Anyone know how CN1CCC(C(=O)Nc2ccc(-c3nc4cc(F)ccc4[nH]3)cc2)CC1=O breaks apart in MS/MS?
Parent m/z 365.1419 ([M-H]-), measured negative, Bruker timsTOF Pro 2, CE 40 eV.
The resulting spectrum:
strong (>30%): 225.071 226.078 [C13H9FN3-] 365.142 [C20H18FN4O2-]
medium (5-30%): 252.057 [C17H6N3-] 263.097 307.075 322.136 [C19H17FN3O-]
weak (<5%): 198.059 211.068 [C13H8FN2-] 320.121 [C19H15FN3O-]
